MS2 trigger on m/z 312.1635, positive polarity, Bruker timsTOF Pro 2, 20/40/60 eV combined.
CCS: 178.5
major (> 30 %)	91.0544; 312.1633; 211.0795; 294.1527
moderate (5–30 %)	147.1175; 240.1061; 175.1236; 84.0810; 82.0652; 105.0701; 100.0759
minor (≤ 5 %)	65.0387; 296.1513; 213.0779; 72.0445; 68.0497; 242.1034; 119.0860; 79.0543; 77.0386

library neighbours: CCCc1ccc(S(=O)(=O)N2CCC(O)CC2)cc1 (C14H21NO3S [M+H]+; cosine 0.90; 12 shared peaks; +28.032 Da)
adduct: [M+H]+
neutral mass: 311.1555
candidate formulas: C16H25NO3S (+2.3 ppm), C11H26ClN5OS (+5.0 ppm), C17H18FN5 (+5.1 ppm), C9H19F6N5 (+5.7 ppm); 23 CHNOPSFCl formulas within 10 ppm
formula: C16H25NO3S
neutral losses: H2O (water) to 294.1527
smiles: CC(C)CCc1ccc(S(=O)(=O)N2CCC(O)CC2)cc1
